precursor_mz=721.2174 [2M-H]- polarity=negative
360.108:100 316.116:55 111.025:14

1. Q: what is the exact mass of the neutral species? 361.1126
2. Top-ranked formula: C19H17F2NO4
3. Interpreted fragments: 316.116 C18H16F2NO2-; 111.025 C6H4FO-
4. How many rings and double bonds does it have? 11
5. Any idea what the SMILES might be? O=C(O)c1ccc(C(=O)N2CCC(Oc3ccc(F)cc3)CC2)c(F)c1
6. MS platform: Bruker timsTOF Pro 2
7. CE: stepped 20/40/60 eV
8. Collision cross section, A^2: 265.8
